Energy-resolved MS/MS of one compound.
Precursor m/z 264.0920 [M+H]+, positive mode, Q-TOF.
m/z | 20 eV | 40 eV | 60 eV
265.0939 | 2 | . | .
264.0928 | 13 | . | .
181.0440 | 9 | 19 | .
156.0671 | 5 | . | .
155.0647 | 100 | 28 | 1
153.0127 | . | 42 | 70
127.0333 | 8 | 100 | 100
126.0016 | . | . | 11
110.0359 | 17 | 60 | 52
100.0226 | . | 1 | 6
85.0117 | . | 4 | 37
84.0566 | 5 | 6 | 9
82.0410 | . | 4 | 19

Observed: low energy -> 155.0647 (C7H11N2S+) base peak; high energy -> 127.0333 (C5H7N2S+) base peak.
Q: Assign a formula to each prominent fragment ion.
181.0440 C8H9N2OS+, 155.0647 C7H11N2S+, 153.0127 C6H5N2OS+, 127.0333 C5H7N2S+, 110.0359 C4H4N3O+, 82.0410 C3H4N3+
Formula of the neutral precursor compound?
C11H13N5OS
Structure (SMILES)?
s1cc(C2CCC2)nc1NC(=O)Nc1cc[nH]n1
